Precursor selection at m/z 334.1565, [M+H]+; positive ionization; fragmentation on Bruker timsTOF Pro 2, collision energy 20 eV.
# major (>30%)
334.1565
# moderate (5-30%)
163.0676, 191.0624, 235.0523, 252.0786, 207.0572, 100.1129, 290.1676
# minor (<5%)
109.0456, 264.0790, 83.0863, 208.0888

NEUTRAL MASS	333.1489
PRECURSOR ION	C17H21FN3O3+
FRAGMENTS	235.0523 C11H8FN2O3+, 191.0624 C10H8FN2O+, 163.0676 C9H8FN2+
DIAGNOSTIC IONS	109.0456 = fluorobenzyl
FORMULA	C17H20FN3O3
RDBE	9
GROUPS	amide; benzene ring; piperidine; aryl fluoride
SMILES	n1oc(=O)n(CC(=O)N2CCCCC2C)c1Cc1ccc(F)cc1
